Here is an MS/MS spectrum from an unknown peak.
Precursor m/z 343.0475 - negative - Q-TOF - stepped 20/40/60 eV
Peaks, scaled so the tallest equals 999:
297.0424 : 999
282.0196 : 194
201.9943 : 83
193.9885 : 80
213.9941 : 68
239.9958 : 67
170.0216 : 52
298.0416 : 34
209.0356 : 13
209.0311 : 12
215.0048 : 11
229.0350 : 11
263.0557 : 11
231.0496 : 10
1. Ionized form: [M-H]-
2. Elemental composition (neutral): C14H18BrFN2O2
3. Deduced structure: COCC1(C(N)=O)CCCN1Cc1ccc(F)c(Br)c1
